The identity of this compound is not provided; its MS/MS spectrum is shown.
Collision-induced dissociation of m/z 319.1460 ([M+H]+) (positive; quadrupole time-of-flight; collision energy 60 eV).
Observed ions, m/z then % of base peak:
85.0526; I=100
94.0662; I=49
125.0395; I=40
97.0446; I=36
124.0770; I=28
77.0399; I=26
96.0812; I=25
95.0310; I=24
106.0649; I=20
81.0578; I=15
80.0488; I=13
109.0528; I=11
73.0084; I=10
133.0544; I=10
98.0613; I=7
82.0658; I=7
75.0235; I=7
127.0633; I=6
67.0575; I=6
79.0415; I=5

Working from [M+H]+: M = 319.1460 - 1.0073 = 318.1387 Da.
Taking C17H19FN2O3 from the 47 candidates at 10 ppm (+2.4 ppm error, RDBE 9).
Key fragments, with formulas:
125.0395 C7H6FO+, loss of C10H14N2O2
106.0649 C7H8N+, loss of C10H12FNO3
97.0446 C6H6F+, loss of C11H14N2O3
96.0812 C6H10N+, loss of C11H10FNO3
95.0310 C6H4F+, loss of C11H16N2O3
85.0526 C4H7NO+, loss of C13H13FNO2
81.0578 C5H7N+, loss of C12H13FNO3
Substructures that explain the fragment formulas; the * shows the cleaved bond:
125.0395 *COc1ccccc1F
106.0649 *CC(*)c1cccn1C
97.0446 *c1ccccc1F
96.0812 *C(*)c1cccn1C
Everything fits C1(c2cccn2C)COCCN1C(=O)COc1ccccc1F, a C17H19FN2O3 molecule.
